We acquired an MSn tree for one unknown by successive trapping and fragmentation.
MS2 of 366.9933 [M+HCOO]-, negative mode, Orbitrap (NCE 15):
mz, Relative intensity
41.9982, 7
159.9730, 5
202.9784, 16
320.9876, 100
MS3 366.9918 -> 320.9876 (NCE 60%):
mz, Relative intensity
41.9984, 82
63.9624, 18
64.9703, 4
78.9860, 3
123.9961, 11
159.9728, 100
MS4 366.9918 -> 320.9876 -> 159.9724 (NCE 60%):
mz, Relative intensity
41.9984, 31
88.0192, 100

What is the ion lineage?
C12H13Cl2N2O5S- -(CH2O2)-> C11H11Cl2N2O3S- -(C5H7NO3S)-> C6H4Cl2N-
Question: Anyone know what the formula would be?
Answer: C11H12Cl2N2O3S
Question: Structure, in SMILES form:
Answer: O=C(Nc1ccc(Cl)c(Cl)c1)NC1CCS(=O)(=O)C1
